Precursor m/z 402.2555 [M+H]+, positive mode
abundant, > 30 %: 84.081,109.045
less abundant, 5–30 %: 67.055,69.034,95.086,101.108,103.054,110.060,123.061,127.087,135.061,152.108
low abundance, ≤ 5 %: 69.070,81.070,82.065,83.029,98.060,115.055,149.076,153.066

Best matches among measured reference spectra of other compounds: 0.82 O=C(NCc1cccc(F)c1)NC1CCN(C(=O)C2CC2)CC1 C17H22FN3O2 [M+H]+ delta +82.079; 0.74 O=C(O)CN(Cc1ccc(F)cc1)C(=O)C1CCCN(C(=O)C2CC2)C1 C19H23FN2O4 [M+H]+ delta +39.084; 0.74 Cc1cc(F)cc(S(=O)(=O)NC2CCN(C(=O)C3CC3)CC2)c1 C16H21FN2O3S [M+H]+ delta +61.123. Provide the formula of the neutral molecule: C23H32FN3O2. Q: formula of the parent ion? C23H33FN3O2+. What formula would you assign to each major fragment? 135.061 C9H8F+, 127.087 C6H11N2O+, 123.061 C8H8F+, 110.060 C6H8NO+, 109.045 C7H6F+, 101.108 C5H13N2+, 84.081 C5H10N+, 69.034 C4H5O+. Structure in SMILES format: O=C(NCC1(c2cccc(F)c2)CCCCC1)NC1CCN(C(=O)C2CC2)CC1. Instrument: Bruker timsTOF Pro 2. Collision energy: 60 eV. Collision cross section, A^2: 194.1.
